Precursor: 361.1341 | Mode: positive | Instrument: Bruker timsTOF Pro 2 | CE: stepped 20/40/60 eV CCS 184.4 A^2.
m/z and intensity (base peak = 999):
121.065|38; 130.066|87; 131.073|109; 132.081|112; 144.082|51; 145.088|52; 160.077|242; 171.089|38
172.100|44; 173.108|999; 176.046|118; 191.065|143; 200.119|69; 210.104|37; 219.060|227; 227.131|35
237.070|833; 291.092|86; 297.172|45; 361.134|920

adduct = [M+H]+
neutral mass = 360.1256
precursor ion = C17H21N4O3S+
fragments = 291.092 C13H15N4O2S+, 237.070 C11H13N2O2S+, 219.060 C11H11N2OS+, 191.065 C10H11N2S+, 173.108 C11H13N2+
formula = C17H20N4O3S
rdbe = 10
groups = sulfone, benzene ring, imidazole
smiles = c1(CCC)nc(CS(=O)(=O)c2nccn2-c2cc(C)cc(C)c2)no1
